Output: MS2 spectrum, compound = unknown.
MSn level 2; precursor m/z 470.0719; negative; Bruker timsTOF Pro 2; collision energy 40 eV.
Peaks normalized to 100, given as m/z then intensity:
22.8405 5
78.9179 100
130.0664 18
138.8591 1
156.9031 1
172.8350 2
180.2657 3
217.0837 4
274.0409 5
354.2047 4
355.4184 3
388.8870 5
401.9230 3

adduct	[M+HCOO]-
formula	C21H20BrN3O2
smiles	NC(=O)c1cn(CC(=O)N2CCCC2c2ccccc2Br)c2ccccc12
